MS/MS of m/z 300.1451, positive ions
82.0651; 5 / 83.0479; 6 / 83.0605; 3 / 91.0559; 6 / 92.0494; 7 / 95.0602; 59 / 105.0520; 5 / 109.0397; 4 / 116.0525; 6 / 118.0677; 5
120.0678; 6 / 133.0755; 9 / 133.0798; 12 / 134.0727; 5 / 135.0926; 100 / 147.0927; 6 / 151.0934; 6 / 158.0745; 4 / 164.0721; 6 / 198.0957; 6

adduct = [M+H]+
formula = C15H17N5O2
fragments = 147.0927 C9H11N2+; 135.0926 C8H11N2+; 133.0755 C8H9N2+; 120.0678 C7H8N2+; 118.0677 C8H8N+; 95.0602 C5H7N2+; 92.0494 C6H6N+; 82.0651 C5H8N+
groups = tertiary amine, pyrrolidine, furan, pyrazole
smiles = Cn1cc(C2CCCN2Cc2nc(-c3ccoc3)no2)cn1
name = 3-(furan-3-yl)-5-{[2-(1-methyl-1H-pyrazol-4-yl)pyrrolidin-1-yl]methyl}-1,2,4-oxadiazole
instrument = Bruker timsTOF Pro 2
collision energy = 40 eV
ccs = 164.2
